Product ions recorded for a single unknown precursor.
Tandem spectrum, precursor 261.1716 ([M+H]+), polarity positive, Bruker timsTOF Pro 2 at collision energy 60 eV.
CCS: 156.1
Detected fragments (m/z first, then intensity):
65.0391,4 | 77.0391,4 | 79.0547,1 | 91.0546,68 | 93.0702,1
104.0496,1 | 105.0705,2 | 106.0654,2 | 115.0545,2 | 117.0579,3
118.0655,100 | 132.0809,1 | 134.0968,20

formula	C14H20N4O
smiles	Cc1nnc(CN(C)Cc2ccccc2N(C)C)o1
